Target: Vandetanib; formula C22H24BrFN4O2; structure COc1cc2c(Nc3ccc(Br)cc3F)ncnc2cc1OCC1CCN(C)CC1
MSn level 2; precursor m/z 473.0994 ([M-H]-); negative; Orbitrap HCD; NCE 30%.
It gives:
78.9184:18 261.0535:5 311.9770:3 325.9559:10 326.9637:4 339.9718:6 340.9795:100 341.9870:3 453.0919:42 473.0985:3
